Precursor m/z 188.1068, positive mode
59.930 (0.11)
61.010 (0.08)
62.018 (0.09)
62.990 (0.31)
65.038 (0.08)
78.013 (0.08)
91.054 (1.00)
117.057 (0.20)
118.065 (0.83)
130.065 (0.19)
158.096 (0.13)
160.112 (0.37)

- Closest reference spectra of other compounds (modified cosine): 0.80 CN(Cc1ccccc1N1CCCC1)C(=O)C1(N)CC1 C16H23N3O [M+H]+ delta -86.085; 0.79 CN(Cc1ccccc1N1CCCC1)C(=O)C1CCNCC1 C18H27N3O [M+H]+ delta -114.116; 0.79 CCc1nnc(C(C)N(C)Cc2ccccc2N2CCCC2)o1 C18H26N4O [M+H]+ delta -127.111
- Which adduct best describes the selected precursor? [M+H-H2O]+
- Candidate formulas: C12H15NO2 (-0.9 ppm), C7H16ClN5 (+3.2 ppm), C5H15N7S (-4.3 ppm)
- Based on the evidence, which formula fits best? C12H15NO2
- What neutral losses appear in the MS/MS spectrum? CO (carbon monoxide) to 160.112
- Please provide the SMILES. O=C(O)Cc1ccccc1N1CCCC1
- Which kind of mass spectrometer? Orbitrap ID-X
- CE: NCE 60%
